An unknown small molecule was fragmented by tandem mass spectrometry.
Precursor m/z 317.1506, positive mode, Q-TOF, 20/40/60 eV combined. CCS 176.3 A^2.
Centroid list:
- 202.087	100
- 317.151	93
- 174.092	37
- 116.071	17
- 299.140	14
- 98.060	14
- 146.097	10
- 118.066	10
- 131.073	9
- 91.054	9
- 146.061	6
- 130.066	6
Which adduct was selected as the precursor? [M+H]+
Give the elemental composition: C17H20N2O4
Inferred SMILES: Cc1ccc(N2CCC(C(=O)N3CCC(C(=O)O)C3)C2=O)cc1
